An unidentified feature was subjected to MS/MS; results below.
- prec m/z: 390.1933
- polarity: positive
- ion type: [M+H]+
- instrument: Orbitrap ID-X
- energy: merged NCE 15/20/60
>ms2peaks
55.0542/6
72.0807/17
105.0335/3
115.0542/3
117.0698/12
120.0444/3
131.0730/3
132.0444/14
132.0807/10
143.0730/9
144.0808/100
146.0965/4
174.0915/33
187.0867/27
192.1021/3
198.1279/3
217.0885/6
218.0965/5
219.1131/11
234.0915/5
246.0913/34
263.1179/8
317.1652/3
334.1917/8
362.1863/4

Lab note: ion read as [M+H]+, so M = 390.1933 - 1.0073 = 389.1860 Da.
My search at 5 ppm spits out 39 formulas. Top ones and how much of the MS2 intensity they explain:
C14H25ClFN9O +1.4 ppm, 88%
C13H25FN9O2P +1.9 ppm, 98%
C22H23N5O2 +2.2 ppm, 100%
Formula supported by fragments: C22H23N5O2, +2.2 ppm, RDBE 14.
Assigned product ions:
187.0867 C11H11N2O+, loss of C11H13N3O
144.0808 C10H10N+, loss of C12H14N4O2
143.0730 C10H9N+, loss of C12H15N4O2
132.0807 C9H10N+, loss of C13H14N4O2
72.0807 C4H10N+, loss of C18H14N4O2
Fragment-to-structure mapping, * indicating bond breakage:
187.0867 *C(=O)NCCc1c[nH]c2ccccc12
144.0808 *CCc1c[nH]c2ccccc12
143.0730 *CCc1c[nH]c2ccccc12
132.0807 *Cc1c[nH]c2ccccc12
Q: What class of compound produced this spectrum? Organoheterocyclic compounds / Benzo-1,2,3-triazines
The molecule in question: EiM07-17983 (C22H23N5O2), SMILES CC(C)C(C(=O)NCCc1c[nH]c2ccccc12)n1nnc2ccccc2c1=O.
